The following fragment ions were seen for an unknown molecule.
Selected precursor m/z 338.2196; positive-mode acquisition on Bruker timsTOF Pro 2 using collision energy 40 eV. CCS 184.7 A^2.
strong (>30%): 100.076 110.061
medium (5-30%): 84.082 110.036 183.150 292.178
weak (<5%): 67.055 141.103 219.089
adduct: [M+H]+
formula: C16H27N5O3
smiles: CC(C)N(C)C(=O)N1CCC(n2cnc(C(=O)OCC)c2N)CC1
name: ethyl 5-amino-1-{1-[methyl(propan-2-yl)carbamoyl]piperidin-4-yl}-1H-imidazole-4-carboxylate
